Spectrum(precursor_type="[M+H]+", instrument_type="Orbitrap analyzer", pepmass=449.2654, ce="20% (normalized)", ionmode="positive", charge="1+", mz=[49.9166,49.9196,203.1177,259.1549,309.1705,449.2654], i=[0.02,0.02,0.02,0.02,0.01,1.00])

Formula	C25H32N6O2
Groups	amide, aniline nitrogen, benzene ring, piperazine, pyrazole, pyrimidine
Smiles	Cc1cc(C)nc(-n2nc(C(C)(C)C)cc2OCC(=O)N2CCN(c3ccccc3)CC2)n1
